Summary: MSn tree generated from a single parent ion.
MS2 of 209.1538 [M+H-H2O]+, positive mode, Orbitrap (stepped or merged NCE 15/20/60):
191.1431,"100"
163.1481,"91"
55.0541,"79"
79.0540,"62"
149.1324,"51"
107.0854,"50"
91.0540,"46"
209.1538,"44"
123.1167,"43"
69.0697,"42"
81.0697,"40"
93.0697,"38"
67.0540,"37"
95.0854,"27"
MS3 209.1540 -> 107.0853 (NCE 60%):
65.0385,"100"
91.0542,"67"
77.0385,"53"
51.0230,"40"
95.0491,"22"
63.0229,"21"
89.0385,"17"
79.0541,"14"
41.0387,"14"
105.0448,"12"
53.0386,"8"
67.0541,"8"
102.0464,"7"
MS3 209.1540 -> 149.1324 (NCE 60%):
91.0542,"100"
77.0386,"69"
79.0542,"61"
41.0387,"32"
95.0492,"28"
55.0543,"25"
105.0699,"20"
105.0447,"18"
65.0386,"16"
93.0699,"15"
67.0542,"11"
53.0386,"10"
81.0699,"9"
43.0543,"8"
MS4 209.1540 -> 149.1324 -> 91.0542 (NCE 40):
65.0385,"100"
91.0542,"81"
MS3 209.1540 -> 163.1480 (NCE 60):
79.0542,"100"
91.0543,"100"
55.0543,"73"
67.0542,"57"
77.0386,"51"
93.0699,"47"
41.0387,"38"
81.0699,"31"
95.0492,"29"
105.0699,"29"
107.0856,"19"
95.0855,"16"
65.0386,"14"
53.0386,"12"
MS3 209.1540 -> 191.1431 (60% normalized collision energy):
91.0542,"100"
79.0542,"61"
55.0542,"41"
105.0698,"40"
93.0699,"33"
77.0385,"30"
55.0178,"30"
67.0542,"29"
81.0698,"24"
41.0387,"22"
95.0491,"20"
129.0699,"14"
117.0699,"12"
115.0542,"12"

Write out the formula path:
C13H21O2+ -(C5H10O2)-> C8H11+
C13H21O2+ -(C2H4O2)-> C11H17+ -(C4H10)-> C7H7+
C13H21O2+ -(CH2O2)-> C12H19+
C13H21O2+ -(H2O)-> C13H19O+
Q: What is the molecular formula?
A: C13H22O3
Q: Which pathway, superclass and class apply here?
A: Polyketides / Miscellaneous polyketides
Q: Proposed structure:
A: CC(O)(CC)CCCCCC1C=CC(=O)O1
Q: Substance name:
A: (2S)-2-(6-hydroxy-6-methyloctyl)-2H-furan-5-one
